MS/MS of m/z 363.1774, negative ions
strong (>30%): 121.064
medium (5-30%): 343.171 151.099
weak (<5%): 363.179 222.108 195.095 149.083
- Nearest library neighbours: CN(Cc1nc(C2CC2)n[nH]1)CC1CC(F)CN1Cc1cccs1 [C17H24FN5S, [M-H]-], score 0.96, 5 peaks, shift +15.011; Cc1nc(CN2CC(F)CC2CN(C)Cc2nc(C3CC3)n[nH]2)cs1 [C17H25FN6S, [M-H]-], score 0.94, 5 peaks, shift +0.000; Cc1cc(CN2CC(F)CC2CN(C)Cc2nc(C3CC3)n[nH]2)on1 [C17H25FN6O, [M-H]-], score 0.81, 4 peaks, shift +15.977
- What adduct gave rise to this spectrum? [M-H]-
- Elemental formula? C17H25FN6S
- Neutral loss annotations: FH (hydrogen fluoride) to 343.171
- SMILES: Cc1ncsc1CN1CC(F)CC1CN(C)Cc1nc(C2CC2)n[nH]1
- MS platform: Bruker timsTOF Pro 2
- Which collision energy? 40 eV
- CCS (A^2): 187.1
